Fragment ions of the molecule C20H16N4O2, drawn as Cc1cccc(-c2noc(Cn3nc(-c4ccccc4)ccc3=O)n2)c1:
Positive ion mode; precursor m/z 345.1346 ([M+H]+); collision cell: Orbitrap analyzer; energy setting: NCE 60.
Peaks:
- big peaks: 130.065 157.076 185.071
- mid-size peaks: 106.065 115.054 128.062 129.069 140.049 142.065 156.068 157.064 158.060 184.063
- small peaks: 80.013 95.049 117.057 128.049 129.057 146.060 155.060
